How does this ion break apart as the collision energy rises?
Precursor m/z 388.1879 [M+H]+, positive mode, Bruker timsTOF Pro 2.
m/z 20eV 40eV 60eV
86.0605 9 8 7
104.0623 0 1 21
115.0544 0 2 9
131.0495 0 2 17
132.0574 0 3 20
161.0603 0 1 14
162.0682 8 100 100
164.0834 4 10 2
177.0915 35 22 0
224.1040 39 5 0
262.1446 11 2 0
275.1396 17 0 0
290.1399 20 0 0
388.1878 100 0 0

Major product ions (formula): 290.1399 C16H20NO4+, 262.1446 C15H20NO3+, 224.1040 C10H14N3O3+, 177.0915 C11H13O2+, 164.0834 C8H10N3O+, 161.0603 C10H9O2+, 132.0574 C7H6N3+, 131.0495 C9H7O+
Proposed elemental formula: C20H25N3O5
Give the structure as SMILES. n1nc(C2CC(O)CN2C(=O)COc2ccc(C=CC)cc2OC)oc1CC
